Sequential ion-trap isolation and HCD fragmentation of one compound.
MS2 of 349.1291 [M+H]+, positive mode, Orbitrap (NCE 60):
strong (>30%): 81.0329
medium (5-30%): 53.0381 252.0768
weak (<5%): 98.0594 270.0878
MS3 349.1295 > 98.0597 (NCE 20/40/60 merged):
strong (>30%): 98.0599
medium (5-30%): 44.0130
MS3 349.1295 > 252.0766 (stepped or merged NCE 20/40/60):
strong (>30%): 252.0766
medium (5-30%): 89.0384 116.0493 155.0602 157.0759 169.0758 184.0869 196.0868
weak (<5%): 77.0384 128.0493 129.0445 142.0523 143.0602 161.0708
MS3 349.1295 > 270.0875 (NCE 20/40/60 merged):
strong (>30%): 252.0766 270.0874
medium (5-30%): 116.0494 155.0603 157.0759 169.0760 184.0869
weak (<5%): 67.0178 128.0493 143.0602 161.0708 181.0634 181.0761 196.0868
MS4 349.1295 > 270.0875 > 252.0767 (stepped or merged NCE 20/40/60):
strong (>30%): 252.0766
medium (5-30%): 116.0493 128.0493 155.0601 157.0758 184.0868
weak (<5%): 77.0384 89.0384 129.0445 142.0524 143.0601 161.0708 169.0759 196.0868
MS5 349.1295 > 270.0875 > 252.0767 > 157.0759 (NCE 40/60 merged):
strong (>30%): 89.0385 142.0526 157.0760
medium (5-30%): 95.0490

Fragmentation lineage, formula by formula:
C19H17N4O3+ -(C14H9N3O2)-> C5H8NO+
C19H17N4O3+ -(C5H7NO)-> C14H10N3O2+
Question: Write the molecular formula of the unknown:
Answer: C19H16N4O3
Question: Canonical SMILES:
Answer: Cc1nn(-c2ccccc2)c2[nH]cc(C(=O)NCc3ccco3)c(=O)c12
